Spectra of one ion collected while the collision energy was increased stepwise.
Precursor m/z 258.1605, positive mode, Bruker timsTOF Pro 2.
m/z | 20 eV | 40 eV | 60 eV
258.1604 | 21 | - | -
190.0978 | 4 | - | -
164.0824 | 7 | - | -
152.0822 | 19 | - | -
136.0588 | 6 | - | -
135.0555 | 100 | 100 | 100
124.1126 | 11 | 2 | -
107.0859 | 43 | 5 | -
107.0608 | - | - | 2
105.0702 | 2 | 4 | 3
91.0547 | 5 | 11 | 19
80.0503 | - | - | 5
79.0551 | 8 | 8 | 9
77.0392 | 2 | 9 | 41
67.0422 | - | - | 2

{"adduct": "[M+H-H2O]+", "fragments": "152.0822 C7H10N3O+, 135.0555 C7H7N2O+, 124.1126 C8H14N+, 107.0859 C8H11+, 91.0547 C7H7+, 77.0392 C6H5+", "formula": "C15H21N3O2", "smiles": "O=C(NCC1(C2(O)CCC2)CC1)c1n[nH]c2c1CCC2"}
